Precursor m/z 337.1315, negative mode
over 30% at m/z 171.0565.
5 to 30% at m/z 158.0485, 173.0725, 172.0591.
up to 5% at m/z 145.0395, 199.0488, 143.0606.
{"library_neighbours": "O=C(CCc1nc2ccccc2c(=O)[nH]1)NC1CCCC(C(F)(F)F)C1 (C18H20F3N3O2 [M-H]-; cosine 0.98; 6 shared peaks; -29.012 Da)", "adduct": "[M-H]-", "formula": "C18H18N4O3", "fragments": "173.0725 C10H9N2O-; 171.0565 C10H7N2O-; 158.0485 C9H6N2O-", "smiles": "O=C(CCc1nc2ccccc2c(=O)[nH]1)NC(CO)c1ccccn1", "instrument": "Bruker timsTOF Pro 2", "collision_energy": "60 eV", "ccs": "180.5"}
